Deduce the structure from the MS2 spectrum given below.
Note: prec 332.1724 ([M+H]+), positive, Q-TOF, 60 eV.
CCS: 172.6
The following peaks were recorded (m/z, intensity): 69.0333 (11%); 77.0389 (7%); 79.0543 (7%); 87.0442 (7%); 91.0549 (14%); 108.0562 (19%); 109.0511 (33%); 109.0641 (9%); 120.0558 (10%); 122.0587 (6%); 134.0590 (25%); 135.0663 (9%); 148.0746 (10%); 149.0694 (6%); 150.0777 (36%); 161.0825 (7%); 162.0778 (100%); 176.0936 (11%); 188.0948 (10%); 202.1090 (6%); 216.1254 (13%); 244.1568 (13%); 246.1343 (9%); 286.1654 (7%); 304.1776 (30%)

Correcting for [M+H]+, the parent compound comes out at 332.1724 - 1.0073 = 331.1651 Da.
At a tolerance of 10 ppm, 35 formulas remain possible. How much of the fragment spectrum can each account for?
C16H21N5O3 +2.1 ppm, 100%
C14H26N3O4P -2.9 ppm, 98%
C10H22N9O2P +5.2 ppm, 98%
C11H19F2N9O -8.9 ppm, 93%
Highest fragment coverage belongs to C16H21N5O3, which deviates by +2.1 ppm and has RDBE 9.
Consistent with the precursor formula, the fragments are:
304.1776 C15H22N5O2+, loss of carbon monoxide (CO)
162.0778 C7H8N5+, loss of C9H14O3
150.0777 C6H8N5+, loss of C10H14O3
134.0590 C8H8NO+, loss of C8H14N4O2
91.0549 C7H7+, loss of C9H15N5O3
Final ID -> Cc1cc(N2CCC(C3CCC(C(=O)O)O3)CC2)n2ncnc2n1 | C16H21N5O3
